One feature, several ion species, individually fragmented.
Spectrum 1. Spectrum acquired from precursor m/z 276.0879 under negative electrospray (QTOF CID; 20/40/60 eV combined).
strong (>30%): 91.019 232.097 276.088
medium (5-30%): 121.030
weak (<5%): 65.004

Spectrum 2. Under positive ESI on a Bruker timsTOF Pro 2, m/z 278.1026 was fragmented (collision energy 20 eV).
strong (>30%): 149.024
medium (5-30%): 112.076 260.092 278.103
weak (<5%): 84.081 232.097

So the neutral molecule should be 277.0952 from 276.0879 as [M-H]-; 277.0953 from 278.1026 as [M+H]+.
FORMULA	C14H15NO5
FRAGMENTS	from the [M+H]+ precursor, 260.092 C14H14NO4+; 232.097 C13H14NO3+; 149.024 C8H5O3+; 112.076 C6H10NO+
SMILES	O=C(O)C1CCCN(C(=O)c2cccc3c2OCO3)C1
